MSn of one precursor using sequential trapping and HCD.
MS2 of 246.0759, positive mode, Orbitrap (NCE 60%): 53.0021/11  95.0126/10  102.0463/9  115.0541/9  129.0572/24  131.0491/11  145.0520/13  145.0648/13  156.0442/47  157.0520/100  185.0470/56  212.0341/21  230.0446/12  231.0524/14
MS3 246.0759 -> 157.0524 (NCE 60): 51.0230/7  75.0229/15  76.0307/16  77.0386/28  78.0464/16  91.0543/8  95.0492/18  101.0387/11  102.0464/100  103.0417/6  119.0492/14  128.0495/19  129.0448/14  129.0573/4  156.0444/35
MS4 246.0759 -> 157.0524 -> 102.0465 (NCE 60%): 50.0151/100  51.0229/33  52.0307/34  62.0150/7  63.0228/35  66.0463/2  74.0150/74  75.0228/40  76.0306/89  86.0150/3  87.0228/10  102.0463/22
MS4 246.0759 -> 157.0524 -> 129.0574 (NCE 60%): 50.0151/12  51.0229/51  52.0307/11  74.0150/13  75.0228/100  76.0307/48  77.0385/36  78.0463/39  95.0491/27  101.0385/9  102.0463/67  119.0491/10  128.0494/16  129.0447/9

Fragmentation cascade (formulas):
C13H12NO4+ -(C3H5O3)-> C10H7NO+ -(C2HNO)-> C8H6+
C13H12NO4+ -(C3H5O3)-> C10H7NO+ -(CO)-> C9H7N+
ADDUCT	[M+H]+
FORMULA	C13H11NO4
SMILES	c1(-c2ccc(C(=O)O)c(=O)[nH]2)ccccc1OC
